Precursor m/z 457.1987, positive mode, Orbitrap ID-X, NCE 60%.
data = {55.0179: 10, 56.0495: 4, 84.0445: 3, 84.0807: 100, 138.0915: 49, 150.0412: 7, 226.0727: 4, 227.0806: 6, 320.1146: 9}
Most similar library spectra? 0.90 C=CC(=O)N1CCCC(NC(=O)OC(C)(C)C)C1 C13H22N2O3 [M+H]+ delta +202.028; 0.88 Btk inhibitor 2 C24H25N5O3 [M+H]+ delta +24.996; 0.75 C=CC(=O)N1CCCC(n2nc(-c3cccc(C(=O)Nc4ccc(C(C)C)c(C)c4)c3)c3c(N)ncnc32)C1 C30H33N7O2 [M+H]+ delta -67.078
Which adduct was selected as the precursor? [M+H]+
Candidate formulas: C33H28S (+0.6 ppm), C25H24N6O3 (+1.0 ppm), C19H34F2N2O4S2 (-3.0 ppm), C16H30ClFN6O6 (+3.3 ppm), C18H34Cl2F4N2O2 (-4.2 ppm); 104 CHNOPSFCl formulas within 5 ppm
Molecular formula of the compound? C25H24N6O3
Anything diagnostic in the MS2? 84.0807 = tetrahydropyridinium (piperidine type)
In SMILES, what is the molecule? C=CC(=O)N1CCCC(n2c(=O)n(-c3ccc(Oc4ccccc4)cc3)c3c(N)ncnc32)C1
